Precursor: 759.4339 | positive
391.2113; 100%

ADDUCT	[2M+Na]+
FORMULA	C21H28N4O2
FRAGMENTS	391.2113 C21H28N4NaO2+
INSTRUMENT	Bruker timsTOF Pro 2
COLLISION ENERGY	20 eV
CCS	274.6
